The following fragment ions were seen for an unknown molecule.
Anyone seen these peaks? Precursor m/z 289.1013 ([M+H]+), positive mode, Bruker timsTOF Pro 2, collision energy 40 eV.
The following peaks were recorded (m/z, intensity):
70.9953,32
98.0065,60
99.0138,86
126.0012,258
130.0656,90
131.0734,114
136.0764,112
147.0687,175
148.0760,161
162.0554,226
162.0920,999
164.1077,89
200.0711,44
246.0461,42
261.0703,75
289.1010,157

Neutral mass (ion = [M+H]+): 289.1013 - 1.0073 = 288.0940 Da.
10 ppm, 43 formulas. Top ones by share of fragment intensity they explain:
C12H17FN2O3S -1.3 ppm, 97%
C7H18ClFN6OS +1.7 ppm, 86%
C15H16N2O2S +2.7 ppm, 100%
C10H17ClN6S +5.7 ppm, 87%
C8H13FN8OS +8.0 ppm, 89%
Top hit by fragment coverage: C15H16N2O2S [+2.7 ppm, RDBE 9]
Candidate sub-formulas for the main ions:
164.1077 C10H14NO+, loss of C5H3NOS
162.0920 C10H12NO+, loss of C5H5NOS
162.0554 C9H8NO2+, loss of C6H9NS
148.0760 C9H10NO+, loss of C6H7NOS
147.0687 C9H9NO+, loss of C6H8NOS
136.0764 C8H10NO+, loss of C7H7NOS
131.0734 C9H9N+, loss of C6H8NO2S
130.0656 C9H8N+, loss of C6H9NO2S
126.0012 C5H4NOS+, loss of C10H13NO
Which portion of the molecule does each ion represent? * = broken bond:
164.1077 *N1CCCc2cc(OC)ccc21
162.0920 *N1CCCc2cc(OC)ccc21
148.0760 *Oc1ccc2c(c1)CCCN2*
147.0687 *Oc1ccc2c(c1)CCCN2*
Everything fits COc1ccc2c(c1)CCCN2C(=O)c1scnc1C, a C15H16N2O2S molecule.
